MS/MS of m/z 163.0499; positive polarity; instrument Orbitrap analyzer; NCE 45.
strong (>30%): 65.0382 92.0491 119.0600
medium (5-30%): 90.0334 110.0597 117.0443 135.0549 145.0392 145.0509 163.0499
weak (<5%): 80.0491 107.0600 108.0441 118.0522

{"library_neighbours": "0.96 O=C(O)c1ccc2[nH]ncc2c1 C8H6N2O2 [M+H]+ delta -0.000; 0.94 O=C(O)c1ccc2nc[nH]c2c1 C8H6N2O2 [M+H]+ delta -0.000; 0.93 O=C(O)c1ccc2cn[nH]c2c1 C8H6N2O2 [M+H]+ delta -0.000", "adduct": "[M+H]+", "neutral_mass": "162.0429", "candidate_formulas": "C8H6N2O2 (-1.9 ppm)", "formula": "C8H6N2O2", "fragments": "145.0392 C8H5N2O+, 135.0549 C7H7N2O+, 119.0600 C7H7N2+, 118.0522 C7H6N2+, 117.0443 C7H5N2+", "name": "1H-Indazole-4-carboxylic Acid", "smiles": "O=C(O)c1cccc2[nH]ncc12"}
